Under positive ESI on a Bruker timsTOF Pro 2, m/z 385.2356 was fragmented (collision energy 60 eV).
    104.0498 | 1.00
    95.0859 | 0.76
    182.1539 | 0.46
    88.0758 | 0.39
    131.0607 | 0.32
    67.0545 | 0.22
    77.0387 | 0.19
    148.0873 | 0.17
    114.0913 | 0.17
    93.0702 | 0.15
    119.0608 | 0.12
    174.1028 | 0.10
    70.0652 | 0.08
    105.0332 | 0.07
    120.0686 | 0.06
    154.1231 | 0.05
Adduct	[M+H]+
Candidate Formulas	C15H31F3N6S (+0.1 ppm), C18H37ClO6 (+1.2 ppm), C20H28N6O2 (+2.5 ppm), C17H32N6O2S (-6.3 ppm); 53 CHNOPSFCl formulas within 10 ppm
Formula	C20H28N6O2
Diagnostic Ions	77.0387 = phenyl
Rdbe	10
Smiles	CC(NC(=O)Cn1nnc(-c2ccccc2)n1)C1(N2CCOCC2)CCCC1
Name	N-{1-[1-(morpholin-4-yl)cyclopentyl]ethyl}-2-(5-phenyl-2H-1,2,3,4-tetrazol-2-yl)acetamide
